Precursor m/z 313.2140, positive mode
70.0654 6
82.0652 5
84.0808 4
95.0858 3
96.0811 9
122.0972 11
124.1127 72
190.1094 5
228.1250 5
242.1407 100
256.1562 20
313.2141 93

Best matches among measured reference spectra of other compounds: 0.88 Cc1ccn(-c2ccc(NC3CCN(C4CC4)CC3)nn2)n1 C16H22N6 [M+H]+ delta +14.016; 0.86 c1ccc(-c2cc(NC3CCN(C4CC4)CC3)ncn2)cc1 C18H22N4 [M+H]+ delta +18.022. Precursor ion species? [M+H]+. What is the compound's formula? C17H24N6. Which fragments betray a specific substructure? 84.0808 = tetrahydropyridinium (piperidine type). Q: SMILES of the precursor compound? Cc1cc(C)n(-c2ccc(NC3CCN(C4CC4)CC3)nn2)n1. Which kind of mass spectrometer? Bruker timsTOF Pro 2. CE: 20/40/60 eV combined. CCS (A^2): 175.9.
